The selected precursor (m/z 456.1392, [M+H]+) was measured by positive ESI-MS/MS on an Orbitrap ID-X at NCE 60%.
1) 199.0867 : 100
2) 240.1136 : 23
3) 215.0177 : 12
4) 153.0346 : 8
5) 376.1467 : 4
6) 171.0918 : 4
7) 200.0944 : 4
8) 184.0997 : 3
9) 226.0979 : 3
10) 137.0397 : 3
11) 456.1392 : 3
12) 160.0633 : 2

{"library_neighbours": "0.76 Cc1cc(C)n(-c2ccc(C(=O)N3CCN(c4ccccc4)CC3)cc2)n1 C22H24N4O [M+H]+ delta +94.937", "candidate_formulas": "C23H22FN3O4S (+0.9 ppm), C17H26N7O2PS2 (-1.7 ppm), C24H18FN7S (-2.0 ppm), C15H27ClFN7O2S2 (-4.6 ppm); 137 CHNOPSFCl formulas within 5 ppm", "formula": "C23H22FN3O4S", "precursor_ion": "C23H23FN3O4S+", "fragments": "376.1467 C22H22N3OS+, 240.1136 C14H14N3O+, 215.0177 C9H8FO3S+, 199.0867 C12H11N2O+, 171.0918 C11H11N2+", "smiles": "Cc1c(C(=O)N2CCOc3ccc(-c4ccc(N)nc4)cc3C2)ccc(S(C)(=O)=O)c1F"}
